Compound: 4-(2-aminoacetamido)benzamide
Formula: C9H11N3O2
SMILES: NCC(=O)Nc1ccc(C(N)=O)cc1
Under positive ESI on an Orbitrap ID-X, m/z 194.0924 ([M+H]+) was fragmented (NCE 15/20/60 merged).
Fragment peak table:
44.0129 = 24
65.0383 = 72
92.0491 = 187
94.0648 = 143
95.0487 = 50
110.0597 = 49
120.0440 = 343
137.0706 = 999
177.0658 = 38
194.0924 = 152
